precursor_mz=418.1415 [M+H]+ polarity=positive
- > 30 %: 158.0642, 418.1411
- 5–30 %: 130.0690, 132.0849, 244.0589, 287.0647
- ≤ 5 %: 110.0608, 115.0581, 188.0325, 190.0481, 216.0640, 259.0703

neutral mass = 417.1334
formula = C18H22F3N3O3S
precursor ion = C18H23F3N3O3S+
fragments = 190.0481 C8H7F3NO+, 132.0849 C6H14NS+, 130.0690 C6H12NS+
groups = lactam; urea; thioether; benzene ring; pyrrolidine; trifluoromethyl
smiles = c1c(OC(F)(F)F)cccc1N1CCC(NC(=O)N2CCC(CSC)C2)C1=O
name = 3-[(methylsulfanyl)methyl]-N-{2-oxo-1-[3-(trifluoromethoxy)phenyl]pyrrolidin-3-yl}pyrrolidine-1-carboxamide
instrument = Bruker timsTOF Pro 2
collision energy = 20/40/60 eV combined
ccs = 202.6
